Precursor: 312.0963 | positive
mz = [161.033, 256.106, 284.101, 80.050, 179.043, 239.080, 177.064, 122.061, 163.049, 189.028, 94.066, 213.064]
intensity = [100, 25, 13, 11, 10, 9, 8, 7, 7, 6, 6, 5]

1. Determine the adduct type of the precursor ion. [M+H-NH3]+
2. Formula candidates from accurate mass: C12H20F3N2O3P (-2.4 ppm), C14H15F3N4O2 (+2.6 ppm), C16H24O3S2 (-3.4 ppm), C19H20O3S (+6.9 ppm), C17H22F2S2 (+7.5 ppm); 59 CHNOPSFCl formulas within 10 ppm
3. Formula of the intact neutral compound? C14H15F3N4O2
4. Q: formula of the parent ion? C14H13F3N3O2+
5. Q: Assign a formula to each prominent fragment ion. 284.101 C13H13F3N3O+, 256.106 C12H13F3N3+, 161.033 C6H4F3N2+, 122.061 C7H8NO+, 80.050 C5H6N+
6. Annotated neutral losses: CO (carbon monoxide) to 284.101
7. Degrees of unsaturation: 8
8. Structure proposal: Cc1cc(C(F)(F)F)nc(C(=O)N2CCCC3CC32C(N)=O)n1
9. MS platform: Bruker timsTOF Pro 2
10. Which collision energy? 40 eV
